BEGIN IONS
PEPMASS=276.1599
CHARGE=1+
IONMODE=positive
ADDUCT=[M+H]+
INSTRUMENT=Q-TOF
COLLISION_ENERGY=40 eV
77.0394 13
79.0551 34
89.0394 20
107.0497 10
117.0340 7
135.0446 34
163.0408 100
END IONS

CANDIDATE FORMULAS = C9H21N7OS (-0.7 ppm), C16H21NO3 (+1.7 ppm), C13H22FNO4 (-2.4 ppm), C14H23F2NS (+2.5 ppm), C10H22N5O2P (+5.5 ppm); 9 CHNOPSFCl formulas within 10 ppm
FORMULA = C16H21NO3
GROUPS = carboxylic acid, amide, benzene ring
NAME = 2-(3-{[1-(2-methylpropyl)cyclopropyl]carbamoyl}phenyl)acetic acid
SMILES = CC(C)CC1(NC(=O)c2cccc(CC(=O)O)c2)CC1
